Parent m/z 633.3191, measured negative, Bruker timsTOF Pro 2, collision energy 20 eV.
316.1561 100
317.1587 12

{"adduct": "[2M-H]-", "neutral_mass": "317.1627", "formula": "C18H23NO4", "precursor_ion": "C36H45N2O8-"}
